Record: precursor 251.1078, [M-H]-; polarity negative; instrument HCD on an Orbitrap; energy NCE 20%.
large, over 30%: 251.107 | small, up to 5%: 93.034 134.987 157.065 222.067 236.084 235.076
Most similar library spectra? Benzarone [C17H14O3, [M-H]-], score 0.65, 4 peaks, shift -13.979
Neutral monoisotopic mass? 252.1150
What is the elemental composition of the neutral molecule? C17H16O2
Anyone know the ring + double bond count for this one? 10
Structural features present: phenol, benzene ring
Connectivity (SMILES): C=CC(C=Cc1ccc(O)cc1)c1ccc(O)cc1
What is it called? (-)-nyasol
Organisms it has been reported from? Anemarrhena asphodeloides, Hypoxis angustifolia, Drimiopsis burkei and others
